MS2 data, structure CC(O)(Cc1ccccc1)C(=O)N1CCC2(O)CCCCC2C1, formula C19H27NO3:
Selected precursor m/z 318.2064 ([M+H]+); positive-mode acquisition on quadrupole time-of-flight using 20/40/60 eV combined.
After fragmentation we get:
91.0547 81 C7H7+
93.0704 93 C7H9+
109.1016 143 C8H13+
115.0547 59 C9H7+
117.0703 132 C9H9+
121.1018 60 C9H13+
122.0972 94 C8H12N+
135.0809 157 C9H11O+
136.0776 83 C8H10NO+
136.1125 102 C9H14N+
138.1281 999 C9H16N+
164.1074 254 C10H14NO+
182.1182 107 C10H16NO2+
282.1861 123 C19H24NO+
300.1963 412 C19H26NO2+
318.2071 145 C19H28NO3+
